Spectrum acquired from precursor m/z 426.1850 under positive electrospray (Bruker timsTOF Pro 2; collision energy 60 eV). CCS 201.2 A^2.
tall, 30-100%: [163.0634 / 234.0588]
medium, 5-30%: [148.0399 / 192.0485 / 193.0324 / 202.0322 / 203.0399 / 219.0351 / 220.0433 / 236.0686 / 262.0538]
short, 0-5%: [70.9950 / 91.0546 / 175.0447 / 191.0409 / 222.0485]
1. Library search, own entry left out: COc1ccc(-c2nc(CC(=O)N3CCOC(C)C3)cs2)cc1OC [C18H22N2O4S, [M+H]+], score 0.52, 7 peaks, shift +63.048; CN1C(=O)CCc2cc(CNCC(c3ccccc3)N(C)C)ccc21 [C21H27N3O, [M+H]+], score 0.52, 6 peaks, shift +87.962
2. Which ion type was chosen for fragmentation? [M+H]+
3. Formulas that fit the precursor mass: C15H26ClF6N5 (-0.9 ppm), C23H27N3O3S (+1.0 ppm), C14H28ClN7O6 (-2.9 ppm), C16H21F6N7 (+3.4 ppm); 137 CHNOPSFCl formulas within 10 ppm
4. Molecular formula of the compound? C23H27N3O3S
5. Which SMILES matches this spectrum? O(C)c1ccc(-c2nc(C)c(C(=O)NCc3ccc(CN(C)C)cc3)s2)cc1OC
